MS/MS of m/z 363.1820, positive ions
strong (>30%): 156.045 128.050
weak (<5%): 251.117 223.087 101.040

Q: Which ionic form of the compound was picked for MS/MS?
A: [M+H]+
Q: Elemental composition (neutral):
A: C21H22N4O2
Q: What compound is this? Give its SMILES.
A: CC(C)c1nnc(C23CCC2CCN3C(=O)c2cncc3ccccc23)o1
Q: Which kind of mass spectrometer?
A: Bruker timsTOF Pro 2
Q: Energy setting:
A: 40 eV
Q: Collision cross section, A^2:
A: 184.4
